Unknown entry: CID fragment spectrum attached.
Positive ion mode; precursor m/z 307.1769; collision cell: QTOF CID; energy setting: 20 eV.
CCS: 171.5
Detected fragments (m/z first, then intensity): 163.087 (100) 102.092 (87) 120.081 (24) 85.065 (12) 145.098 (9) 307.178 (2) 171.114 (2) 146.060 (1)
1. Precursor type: [M+H]+
2. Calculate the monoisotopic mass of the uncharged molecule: 306.1692
3. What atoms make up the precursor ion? C15H23N4O3+
4. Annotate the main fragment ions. 163.087 C9H11N2O+, 145.098 C6H13N2O2+, 120.081 C8H10N+, 102.092 C5H12NO+, 85.065 C5H9O+
5. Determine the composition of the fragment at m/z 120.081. C8H10N+
6. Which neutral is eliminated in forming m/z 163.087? C6H12N2O2
7. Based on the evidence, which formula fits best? C15H22N4O3
8. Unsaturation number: 7
9. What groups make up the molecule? urea; benzene ring
10. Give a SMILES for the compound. CC(NC(=O)NCC1CCCO1)c1ccc(NC(N)=O)cc1
